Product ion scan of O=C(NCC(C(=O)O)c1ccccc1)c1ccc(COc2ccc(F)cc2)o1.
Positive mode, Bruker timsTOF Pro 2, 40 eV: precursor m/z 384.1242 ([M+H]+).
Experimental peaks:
97.0286 (25, C5H5O2+), 103.0544 (100, C8H7+), 108.0208 (74, C6H4O2+), 135.0608 (14), 163.0559 (62, C10H8FO+), 191.0509 (91, C11H8FO2+), 198.0911 (13, C13H12NO+), 219.0457 (76, C12H8FO3+)
